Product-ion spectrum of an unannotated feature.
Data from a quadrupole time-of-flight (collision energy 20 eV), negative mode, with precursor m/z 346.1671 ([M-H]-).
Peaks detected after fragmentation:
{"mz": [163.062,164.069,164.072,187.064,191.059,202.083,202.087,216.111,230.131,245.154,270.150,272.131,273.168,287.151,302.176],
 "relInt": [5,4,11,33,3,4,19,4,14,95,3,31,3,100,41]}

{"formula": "C19H25NO5", "smiles": "COc1ccc(CN(C)C(=O)C2(C(=O)O)CC3(CCC3)C2)c(OC)c1", "name": "2-{[(2,4-dimethoxyphenyl)methyl](methyl)carbamoyl}spiro[3.3]heptane-2-carboxylic acid"}
